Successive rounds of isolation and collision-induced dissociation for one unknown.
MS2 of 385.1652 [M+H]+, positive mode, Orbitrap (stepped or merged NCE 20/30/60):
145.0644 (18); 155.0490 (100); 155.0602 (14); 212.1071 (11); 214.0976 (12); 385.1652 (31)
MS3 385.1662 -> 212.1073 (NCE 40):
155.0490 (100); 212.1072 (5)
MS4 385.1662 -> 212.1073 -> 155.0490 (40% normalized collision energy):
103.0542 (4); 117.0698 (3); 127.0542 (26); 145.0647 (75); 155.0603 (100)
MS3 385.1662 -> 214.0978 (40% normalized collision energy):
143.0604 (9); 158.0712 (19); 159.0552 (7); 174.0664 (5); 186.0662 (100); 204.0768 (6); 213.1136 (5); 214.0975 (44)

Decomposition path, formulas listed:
C23H21N4O2+ -(C9H7N3O)-> C14H14NO+ -(C3H7N)-> C11H7O+
C23H21N4O2+ -(C11H9NO)-> C12H12N3O+
Question: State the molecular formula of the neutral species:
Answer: C23H20N4O2
Question: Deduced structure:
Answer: c12ccccc1cc(C(=O)NCCCn1nc(-c3ccncc3)ccc1=O)cc2
